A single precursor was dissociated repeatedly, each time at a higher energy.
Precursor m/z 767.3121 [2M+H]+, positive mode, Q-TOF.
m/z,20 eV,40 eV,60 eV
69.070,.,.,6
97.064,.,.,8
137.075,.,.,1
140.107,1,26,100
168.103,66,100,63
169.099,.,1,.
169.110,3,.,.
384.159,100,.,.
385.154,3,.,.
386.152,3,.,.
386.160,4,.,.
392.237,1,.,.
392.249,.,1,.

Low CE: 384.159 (C17H26N3O5S+) most intense. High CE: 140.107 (C8H14NO+) most intense.
Fragments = 384.159 C17H26N3O5S+; 168.103 C9H14NO2+; 140.107 C8H14NO+
Formula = C17H25N3O5S
Smiles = COc1cc(NC(=O)C(C)NC(=O)C2CCCC2)ccc1NS(C)(=O)=O
